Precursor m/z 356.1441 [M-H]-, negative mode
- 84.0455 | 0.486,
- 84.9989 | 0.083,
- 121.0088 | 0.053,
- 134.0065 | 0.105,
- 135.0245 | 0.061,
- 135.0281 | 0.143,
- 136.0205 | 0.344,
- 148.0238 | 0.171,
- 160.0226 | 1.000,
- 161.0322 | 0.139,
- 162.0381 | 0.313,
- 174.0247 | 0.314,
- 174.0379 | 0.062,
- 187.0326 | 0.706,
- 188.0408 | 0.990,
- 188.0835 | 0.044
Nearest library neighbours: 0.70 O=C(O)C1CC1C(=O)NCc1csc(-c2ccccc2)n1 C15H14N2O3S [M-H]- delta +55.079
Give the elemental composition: C19H23N3O2S
Deduce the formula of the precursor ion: C19H22N3O2S-
Compound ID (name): 3-methyl-N-(4-methyl-2-phenyl-1,3-thiazol-5-yl)-2-(2-oxopyrrolidin-1-yl)butanamide
Molecular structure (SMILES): Cc1nc(-c2ccccc2)sc1NC(=O)C(C(C)C)N1CCCC1=O
MS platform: Bruker timsTOF Pro 2
CE: 60 eV
Collision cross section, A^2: 268.6
